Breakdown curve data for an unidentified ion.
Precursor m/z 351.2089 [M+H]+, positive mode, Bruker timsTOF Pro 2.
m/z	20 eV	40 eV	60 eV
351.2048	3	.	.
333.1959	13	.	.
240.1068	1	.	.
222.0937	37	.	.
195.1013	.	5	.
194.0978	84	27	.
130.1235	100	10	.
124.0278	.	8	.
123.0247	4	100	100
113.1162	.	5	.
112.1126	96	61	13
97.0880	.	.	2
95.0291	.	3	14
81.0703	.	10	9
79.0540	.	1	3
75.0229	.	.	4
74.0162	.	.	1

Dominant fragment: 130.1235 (C7H16NO+) at low energy, 123.0247 (C7H4FO+) at high energy.
FRAGMENTS: 333.1959 C19H26FN2O2+, 222.0937 C12H13FNO2+, 194.0978 C11H13FNO+, 130.1235 C7H16NO+, 123.0247 C7H4FO+, 112.1126 C7H14N+, 95.0291 C6H4F+, 81.0703 C6H9+
FORMULA: C19H27FN2O3
SMILES: CC(C)C(NC(=O)c1ccccc1F)C(=O)N(C)CC1(O)CCCC1
